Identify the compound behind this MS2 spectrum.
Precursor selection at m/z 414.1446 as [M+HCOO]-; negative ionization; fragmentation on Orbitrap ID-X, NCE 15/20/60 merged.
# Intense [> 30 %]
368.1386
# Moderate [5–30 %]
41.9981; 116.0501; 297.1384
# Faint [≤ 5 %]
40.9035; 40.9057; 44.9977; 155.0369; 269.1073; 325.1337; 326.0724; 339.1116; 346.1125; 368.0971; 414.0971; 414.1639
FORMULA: C23H19N3O2
CLASS: Indoles
SMILES: O=C1NC(=O)C(c2cn3c4c(cccc24)CCC3)C1c1c[nH]c2ccccc12
NAME: Tivantinib
